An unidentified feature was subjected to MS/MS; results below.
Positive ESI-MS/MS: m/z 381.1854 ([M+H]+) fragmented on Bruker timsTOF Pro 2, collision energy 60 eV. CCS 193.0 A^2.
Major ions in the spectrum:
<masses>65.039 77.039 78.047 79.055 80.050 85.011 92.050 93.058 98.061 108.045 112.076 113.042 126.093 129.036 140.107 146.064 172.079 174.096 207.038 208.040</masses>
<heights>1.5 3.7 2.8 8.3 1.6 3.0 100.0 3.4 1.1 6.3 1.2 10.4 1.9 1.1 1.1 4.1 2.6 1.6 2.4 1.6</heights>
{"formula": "C19H28N2O4S", "rdbe": "7", "smiles": "O1CCN(C(=O)C(O)C(C)C)CC12CCS(=O)(=Nc1ccccc1)CC2"}
